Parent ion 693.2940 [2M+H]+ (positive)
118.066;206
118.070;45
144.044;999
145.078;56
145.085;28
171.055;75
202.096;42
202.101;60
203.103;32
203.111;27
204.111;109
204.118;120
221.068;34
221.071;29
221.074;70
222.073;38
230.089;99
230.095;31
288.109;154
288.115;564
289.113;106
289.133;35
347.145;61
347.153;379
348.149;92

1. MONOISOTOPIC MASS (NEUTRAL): 346.1430
2. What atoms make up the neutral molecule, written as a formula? C20H18N4O2
3. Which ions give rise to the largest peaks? 288.115 C18H14N3O+, 171.055 C10H7N2O+, 145.078 C9H9N2+, 144.044 C9H6NO+, 118.066 C8H8N+
4. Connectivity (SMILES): CNC(=O)Cn1ccc2ccc(NC(=O)c3ccc4cc[nH]c4c3)cc21
5. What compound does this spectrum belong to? N-{1-[(methylcarbamoyl)methyl]-1H-indol-6-yl}-1H-indole-6-carboxamide
6. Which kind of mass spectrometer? Bruker timsTOF Pro 2
7. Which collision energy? 60 eV
8. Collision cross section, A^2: 256.6
